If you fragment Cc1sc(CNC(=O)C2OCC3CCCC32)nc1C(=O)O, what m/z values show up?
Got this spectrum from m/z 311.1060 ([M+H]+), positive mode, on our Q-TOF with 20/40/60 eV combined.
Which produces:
77.0386 = 235; 91.0546 = 229; 93.0702 = 543; 111.0809 = 999; 138.0015 = 83; 173.0383 = 106; 293.0959 = 447; 311.1069 = 451
